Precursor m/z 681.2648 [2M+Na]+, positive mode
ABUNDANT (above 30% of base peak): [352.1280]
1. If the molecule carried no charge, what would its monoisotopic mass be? 329.1376
2. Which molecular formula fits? C17H19N3O4
3. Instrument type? Bruker timsTOF Pro 2
4. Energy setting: 60 eV
5. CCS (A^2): 247.2
